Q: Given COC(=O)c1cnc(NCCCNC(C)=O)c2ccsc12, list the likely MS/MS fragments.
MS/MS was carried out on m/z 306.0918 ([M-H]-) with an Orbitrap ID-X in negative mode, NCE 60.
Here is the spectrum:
- over 30%: 148.0096 / 205.0674 / 161.0172 / 207.0228 / 41.9981 / 191.9995
- 5 to 30%: 58.0293 / 264.0802
